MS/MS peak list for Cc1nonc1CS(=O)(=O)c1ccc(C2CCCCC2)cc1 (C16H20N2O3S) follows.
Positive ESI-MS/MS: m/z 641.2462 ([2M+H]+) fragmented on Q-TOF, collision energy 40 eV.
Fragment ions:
STRONG: 321.126
MEDIUM: 83.085, 207.085
WEAK: 149.096, 160.125
